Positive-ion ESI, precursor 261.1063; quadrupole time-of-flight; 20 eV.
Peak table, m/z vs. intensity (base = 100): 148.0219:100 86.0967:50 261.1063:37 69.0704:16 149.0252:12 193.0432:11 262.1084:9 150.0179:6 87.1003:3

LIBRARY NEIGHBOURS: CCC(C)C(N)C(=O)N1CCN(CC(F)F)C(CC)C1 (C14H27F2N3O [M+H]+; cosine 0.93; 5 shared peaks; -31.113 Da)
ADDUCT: [M+H]+
FORMULA: C14H16N2OS
FRAGMENTS: 148.0219 C8H6NS+; 86.0967 C5H12N+; 69.0704 C5H9+
RDBE: 8
SMILES: N#Cc1cccc(SCC(=O)NCC2CCC2)c1
NAME: 2-[(3-cyanophenyl)sulfanyl]-N-(cyclobutylmethyl)acetamide
